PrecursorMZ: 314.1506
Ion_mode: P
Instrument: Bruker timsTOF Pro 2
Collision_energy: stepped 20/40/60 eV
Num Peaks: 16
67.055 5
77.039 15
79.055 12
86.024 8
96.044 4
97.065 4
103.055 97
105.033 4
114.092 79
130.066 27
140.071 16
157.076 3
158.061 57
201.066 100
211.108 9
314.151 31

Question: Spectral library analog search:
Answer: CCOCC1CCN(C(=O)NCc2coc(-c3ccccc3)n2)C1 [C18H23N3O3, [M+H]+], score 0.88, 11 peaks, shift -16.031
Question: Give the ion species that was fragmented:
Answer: [M+H]+
Question: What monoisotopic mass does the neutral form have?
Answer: 313.1426
Question: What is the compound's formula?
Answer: C17H19N3O3
Question: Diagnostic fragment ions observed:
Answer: 77.039 = phenyl
Question: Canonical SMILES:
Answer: O=C(NCc1coc(-c2ccccc2)n1)N1C2CCC1COC2
